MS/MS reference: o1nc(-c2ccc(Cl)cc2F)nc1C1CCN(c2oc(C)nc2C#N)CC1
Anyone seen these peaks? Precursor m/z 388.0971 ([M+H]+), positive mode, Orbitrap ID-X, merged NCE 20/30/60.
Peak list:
# m/z 相対強度 帰属
1 82.065 0.26 C5H8N+
2 84.080 0.59 C5H10N+
3 107.024 0.26 C5H3N2O+
4 112.076 0.45
5 121.076 0.23 C7H9N2+
6 190.097 1.00 C10H12N3O+
7 218.092 0.64 C11H12N3O2+
8 388.096 0.27 C18H16ClFN5O2+
